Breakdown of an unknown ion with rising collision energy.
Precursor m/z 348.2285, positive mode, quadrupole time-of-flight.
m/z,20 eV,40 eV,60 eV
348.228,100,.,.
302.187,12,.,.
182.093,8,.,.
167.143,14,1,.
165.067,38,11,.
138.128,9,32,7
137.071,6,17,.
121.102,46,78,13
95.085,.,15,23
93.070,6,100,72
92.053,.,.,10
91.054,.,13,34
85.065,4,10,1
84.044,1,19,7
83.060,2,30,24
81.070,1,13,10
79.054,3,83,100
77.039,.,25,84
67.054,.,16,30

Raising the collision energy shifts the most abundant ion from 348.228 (C19H30N3O3+) to 79.054 (C6H7+).
Precursor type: [M+H]+
Which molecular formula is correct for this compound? C19H29N3O3
Annotated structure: CCOC1CC(NC(=O)CCc2nc(C3CC3)no2)C12CCCCC2
